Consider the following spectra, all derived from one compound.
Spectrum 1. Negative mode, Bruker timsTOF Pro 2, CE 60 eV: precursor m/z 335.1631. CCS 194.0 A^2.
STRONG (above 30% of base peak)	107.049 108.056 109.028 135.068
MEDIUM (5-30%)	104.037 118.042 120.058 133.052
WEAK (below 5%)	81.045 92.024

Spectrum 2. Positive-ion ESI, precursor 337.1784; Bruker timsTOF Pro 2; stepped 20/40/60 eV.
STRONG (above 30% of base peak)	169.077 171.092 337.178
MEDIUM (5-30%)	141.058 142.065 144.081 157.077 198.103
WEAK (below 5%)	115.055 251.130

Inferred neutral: 336.1704 from 335.1631 as [M-H]-, 336.1711 from 337.1784 as [M+H]+
1. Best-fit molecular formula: C18H20N6O
2. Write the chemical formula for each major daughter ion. from the [M-H]- precursor, 135.068 C6H7N4-; 133.052 C6H5N4-; 118.042 C6H4N3-; 108.056 C5H6N3-; 104.037 C6H4N2-
3. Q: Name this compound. 5-{[(3S,4S)-3-methoxy-4-(1H-1,2,3-triazol-4-yl)pyrrolidin-1-yl]methyl}-2,2'-bipyridine
4. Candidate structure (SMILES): COC1CN(Cc2ccc(-c3ccccn3)nc2)CC1c1c[nH]nn1
